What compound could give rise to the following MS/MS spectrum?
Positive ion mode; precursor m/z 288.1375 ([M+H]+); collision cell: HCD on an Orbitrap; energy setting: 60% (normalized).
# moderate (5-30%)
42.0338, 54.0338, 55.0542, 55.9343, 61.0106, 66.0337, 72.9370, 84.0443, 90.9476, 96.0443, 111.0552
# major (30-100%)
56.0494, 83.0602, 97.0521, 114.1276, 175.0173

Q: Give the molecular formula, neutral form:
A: C12H21N3O3S
Q: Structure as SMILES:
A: CCC1CCN(S(=O)(=O)NCc2ocnc2C)CC1
